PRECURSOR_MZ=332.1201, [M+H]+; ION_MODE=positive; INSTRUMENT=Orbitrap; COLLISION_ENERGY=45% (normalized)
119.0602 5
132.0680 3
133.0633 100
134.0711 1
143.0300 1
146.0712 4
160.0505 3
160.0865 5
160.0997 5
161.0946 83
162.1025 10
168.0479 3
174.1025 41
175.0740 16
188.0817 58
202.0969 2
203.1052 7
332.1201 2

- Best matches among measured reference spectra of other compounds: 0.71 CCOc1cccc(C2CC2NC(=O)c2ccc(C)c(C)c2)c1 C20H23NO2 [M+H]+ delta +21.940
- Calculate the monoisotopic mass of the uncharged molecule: 331.1132
- Neutral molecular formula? C17H15F2N3O2
- Best-matching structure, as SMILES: c12ccccc1n(CC)c(NC(=O)COc1ccc(F)cc1F)n2
- Can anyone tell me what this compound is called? 2-(2,4-difluorophenoxy)-N-(1-ethyl-1H-benzimidazol-2-yl)acetamide
